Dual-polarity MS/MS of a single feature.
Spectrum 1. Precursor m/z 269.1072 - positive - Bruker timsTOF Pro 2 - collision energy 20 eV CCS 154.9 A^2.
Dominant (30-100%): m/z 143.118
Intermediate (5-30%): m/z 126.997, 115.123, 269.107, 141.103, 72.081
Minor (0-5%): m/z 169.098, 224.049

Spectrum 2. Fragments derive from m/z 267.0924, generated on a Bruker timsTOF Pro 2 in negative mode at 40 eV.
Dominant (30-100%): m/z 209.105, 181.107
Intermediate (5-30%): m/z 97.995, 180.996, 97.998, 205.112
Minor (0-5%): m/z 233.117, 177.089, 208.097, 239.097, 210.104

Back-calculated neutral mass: 268.0999 from 269.1072 as [M+H]+; 268.0997 from 267.0924 as [M-H]-.
Question: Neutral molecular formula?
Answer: C11H16N4O2S
Question: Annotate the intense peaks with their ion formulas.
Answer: from the [M-H]- precursor, 239.097 C10H15N4OS-; 180.996 C6H3N3O2S-; 97.995 C3H2N2S-
Question: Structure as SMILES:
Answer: CCN1CCCN(C(=O)Nc2nccs2)CC1=O
Question: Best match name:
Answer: 4-ethyl-3-oxo-N-(1,3-thiazol-2-yl)-1,4-diazepane-1-carboxamide
